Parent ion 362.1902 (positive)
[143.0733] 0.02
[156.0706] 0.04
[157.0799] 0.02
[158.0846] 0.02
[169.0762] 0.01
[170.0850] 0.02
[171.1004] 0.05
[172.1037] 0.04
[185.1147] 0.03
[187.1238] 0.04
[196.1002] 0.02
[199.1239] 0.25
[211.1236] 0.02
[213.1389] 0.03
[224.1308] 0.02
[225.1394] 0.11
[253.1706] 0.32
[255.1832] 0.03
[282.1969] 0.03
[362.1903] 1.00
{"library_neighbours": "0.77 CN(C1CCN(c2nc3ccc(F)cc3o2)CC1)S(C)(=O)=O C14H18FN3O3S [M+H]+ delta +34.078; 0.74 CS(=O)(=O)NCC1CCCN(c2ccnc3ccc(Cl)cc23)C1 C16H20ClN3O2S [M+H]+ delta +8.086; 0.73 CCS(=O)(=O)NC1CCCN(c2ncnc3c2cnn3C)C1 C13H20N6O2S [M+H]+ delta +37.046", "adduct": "[M+H]+", "formula": "C19H27N3O2S", "smiles": "CCCc1ccc2nccc(N3CCCC(CNS(C)(=O)=O)C3)c2c1", "name": "N-{[1-(6-propylquinolin-4-yl)piperidin-3-yl]methyl}methanesulfonamide", "instrument": "Bruker timsTOF Pro 2", "collision_energy": "20/40/60 eV combined", "ccs": "183.8"}
